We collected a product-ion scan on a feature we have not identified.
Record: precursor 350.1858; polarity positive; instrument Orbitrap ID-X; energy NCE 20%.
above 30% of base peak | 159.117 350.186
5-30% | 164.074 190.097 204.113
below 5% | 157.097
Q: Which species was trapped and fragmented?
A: [M+H]+
Q: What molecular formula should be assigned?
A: C21H23N3O2
Q: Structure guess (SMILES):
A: Cc1cc(=O)c(-c2noc(C(c3ccccc3)C(C)C)n2)c2n1CCC2
